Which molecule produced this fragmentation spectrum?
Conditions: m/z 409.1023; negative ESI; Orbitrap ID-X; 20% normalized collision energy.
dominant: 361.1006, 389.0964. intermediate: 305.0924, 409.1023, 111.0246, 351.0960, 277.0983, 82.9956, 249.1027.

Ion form [M-H]-; neutral M computed as 409.1023 + 1.0073 = 410.1096.
For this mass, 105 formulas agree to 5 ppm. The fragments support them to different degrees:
C12H17F3N8O3S -0.2 ppm, 100%
C14H23FN4O5S2 +0.5 ppm, 100%
C14H20F6N2O3S -0.7 ppm, 100%
C18H23F4O2PS +0.8 ppm, 100%
C22H19FN2O3S -1.1 ppm, 100%
While C22H19FN2O3S and C12H17F3N8O3S explain an equal share of the peaks, the assignment goes to C22H19FN2O3S (-1.1 ppm, RDBE 14).
Can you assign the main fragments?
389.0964 C22H17N2O3S-, loss of hydrogen fluoride (FH)
361.1006 C21H17N2O2S-, loss of CHFO
351.0960 C20H16FN2OS-, loss of C2H2O2
305.0924 C18H13N2O3-, loss of C4H5FS
111.0246 C6H4FO-, loss of C16H14N2O2S
Interpreted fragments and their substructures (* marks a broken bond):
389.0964 *c1ccccc1OCC(=O)Nc1ccc2c(c1)CN(C(=O)c1cccs1)CC2
305.0924 *C(=O)N1CCc2ccc(NC(=O)COc3ccccc3*)cc2C1
111.0246 *Oc1ccccc1F
Identified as O=C(COc1ccccc1F)Nc1ccc2c(c1)CN(C(=O)c1cccs1)CC2 (molecular formula C22H19FN2O3S).
